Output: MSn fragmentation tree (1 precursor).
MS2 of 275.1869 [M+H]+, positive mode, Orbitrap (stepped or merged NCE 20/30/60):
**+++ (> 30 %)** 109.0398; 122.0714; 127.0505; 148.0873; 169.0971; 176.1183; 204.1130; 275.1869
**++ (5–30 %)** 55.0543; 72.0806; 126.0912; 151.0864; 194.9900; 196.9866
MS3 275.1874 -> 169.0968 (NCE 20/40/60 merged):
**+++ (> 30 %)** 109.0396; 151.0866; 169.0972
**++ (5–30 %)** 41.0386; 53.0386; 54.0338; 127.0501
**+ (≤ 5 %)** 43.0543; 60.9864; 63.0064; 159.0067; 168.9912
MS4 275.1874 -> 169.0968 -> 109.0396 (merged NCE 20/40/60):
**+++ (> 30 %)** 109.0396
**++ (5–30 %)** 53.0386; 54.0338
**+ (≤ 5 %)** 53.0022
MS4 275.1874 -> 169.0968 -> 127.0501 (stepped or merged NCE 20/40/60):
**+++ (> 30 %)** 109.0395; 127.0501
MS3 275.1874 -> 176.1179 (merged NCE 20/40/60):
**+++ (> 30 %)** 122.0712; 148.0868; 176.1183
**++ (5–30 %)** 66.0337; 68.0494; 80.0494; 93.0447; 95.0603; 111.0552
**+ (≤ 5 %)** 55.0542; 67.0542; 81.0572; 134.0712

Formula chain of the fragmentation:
C15H23N4O+ -(C5H9NO)-> C10H14N3+
Question: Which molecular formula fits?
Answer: C15H22N4O
Question: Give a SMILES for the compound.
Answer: C1CCN(C(=O)C2CCN(c3nccc(C)n3)CC2)C1
